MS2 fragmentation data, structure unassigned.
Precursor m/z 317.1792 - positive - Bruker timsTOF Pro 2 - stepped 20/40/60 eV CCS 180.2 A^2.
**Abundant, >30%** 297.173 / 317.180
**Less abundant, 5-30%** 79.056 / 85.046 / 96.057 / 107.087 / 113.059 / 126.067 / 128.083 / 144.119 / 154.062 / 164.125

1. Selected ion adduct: [M+H]+
2. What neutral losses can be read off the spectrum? FH (hydrogen fluoride) to 297.173
3. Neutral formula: C14H22F2N4O2
4. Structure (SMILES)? COc1nn(C)cc1NC(=O)NCCC1CCC(F)(F)CC1
